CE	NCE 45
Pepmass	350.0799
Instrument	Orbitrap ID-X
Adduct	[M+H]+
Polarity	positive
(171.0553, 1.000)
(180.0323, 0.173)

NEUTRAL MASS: 349.0730
CANDIDATE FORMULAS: C11H19F3NO4PS (+0.5 ppm), C18H12ClN5O (-1.2 ppm), C15H12F5NO3 (-3.2 ppm), C8H21ClN5O4PS (-4.1 ppm); 48 CHNOPSFCl formulas within 5 ppm
FORMULA: C18H12ClN5O
SMILES: O=C(Nc1cccc2ncccc12)c1ncn(-c2ccc(Cl)cc2)n1
